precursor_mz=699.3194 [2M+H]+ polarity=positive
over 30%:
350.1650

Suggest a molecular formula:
C16H23N5O2S
Deduce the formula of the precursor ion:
C32H47N10O4S2+
Instrument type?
Bruker timsTOF Pro 2
Which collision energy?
20 eV
CCS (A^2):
248.9
